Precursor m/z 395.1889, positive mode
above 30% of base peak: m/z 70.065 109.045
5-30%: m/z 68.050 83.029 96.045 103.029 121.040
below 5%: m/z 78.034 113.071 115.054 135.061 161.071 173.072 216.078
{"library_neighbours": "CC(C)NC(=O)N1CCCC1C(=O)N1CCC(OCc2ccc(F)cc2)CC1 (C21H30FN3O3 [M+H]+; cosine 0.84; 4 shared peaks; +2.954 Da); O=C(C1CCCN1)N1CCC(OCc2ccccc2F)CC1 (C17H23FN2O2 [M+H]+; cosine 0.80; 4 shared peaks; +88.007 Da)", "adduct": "[M+H]+", "formula": "C22H23FN4O2", "fragments": "161.071 C9H9N2O+; 121.040 C6H5N2O+; 109.045 C7H6F+; 103.029 C6H3N2+; 78.034 C5H4N+; 70.065 C4H8N+; 68.050 C4H6N+", "smiles": "N#Cc1ccc(OC2CCN(C(=O)NCC3(c4ccccc4F)CCC3)C2)nc1", "instrument": "Bruker timsTOF Pro 2", "collision_energy": "60 eV", "ccs": "194.8"}
